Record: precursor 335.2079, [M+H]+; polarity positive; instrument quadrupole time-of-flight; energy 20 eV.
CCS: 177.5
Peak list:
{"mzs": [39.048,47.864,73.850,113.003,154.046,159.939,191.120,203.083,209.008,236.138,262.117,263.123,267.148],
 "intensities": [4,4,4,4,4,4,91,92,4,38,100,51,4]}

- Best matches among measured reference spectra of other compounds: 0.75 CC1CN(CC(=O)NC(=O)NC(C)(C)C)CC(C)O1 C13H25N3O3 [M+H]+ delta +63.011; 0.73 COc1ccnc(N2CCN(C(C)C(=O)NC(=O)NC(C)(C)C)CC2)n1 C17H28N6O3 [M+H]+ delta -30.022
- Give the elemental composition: C17H26N4O3
- Main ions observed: 203.083 C11H11N2O2+, 191.120 C11H15N2O+
- Annotated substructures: amide, imide, aniline nitrogen, urea, benzene ring
- Tentative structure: C(N)(=O)CCN(CC(=O)NC(=O)NC(C)(C)C)c1cccc(C)c1
